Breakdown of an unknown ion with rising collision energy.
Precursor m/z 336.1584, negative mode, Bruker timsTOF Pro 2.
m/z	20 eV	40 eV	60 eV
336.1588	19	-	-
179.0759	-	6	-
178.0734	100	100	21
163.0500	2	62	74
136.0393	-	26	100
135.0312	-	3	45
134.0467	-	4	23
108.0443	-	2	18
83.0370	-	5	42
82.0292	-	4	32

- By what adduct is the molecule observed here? [M-H]-
- Fragmentation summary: 178.0734 C7H8N5O-; 163.0500 C6H5N5O-; 134.0467 C5H4N5-
- Empirical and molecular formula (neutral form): C17H19N7O
- Structure, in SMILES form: N(c1cc(COC)nc2ncnn12)C(CC)c1nc2ccccc2[nH]1
- Identified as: N-[1-(1H-1,3-benzodiazol-2-yl)propyl]-5-(methoxymethyl)-[1,2,4]triazolo[1,5-a]pyrimidin-7-amine
